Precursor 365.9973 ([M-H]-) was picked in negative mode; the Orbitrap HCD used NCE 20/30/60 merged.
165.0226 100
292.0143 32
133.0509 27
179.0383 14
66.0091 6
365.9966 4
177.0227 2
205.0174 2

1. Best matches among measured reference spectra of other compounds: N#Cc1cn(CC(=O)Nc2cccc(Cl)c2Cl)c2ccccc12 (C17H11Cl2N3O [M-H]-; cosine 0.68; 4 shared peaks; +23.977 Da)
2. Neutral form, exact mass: 367.0061
3. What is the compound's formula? C14H11Cl2N5OS
4. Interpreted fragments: 133.0509 C6H5N4-
5. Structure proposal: Cc1cc(SCC(=O)Nc2c(Cl)cccc2Cl)n2cnnc2n1
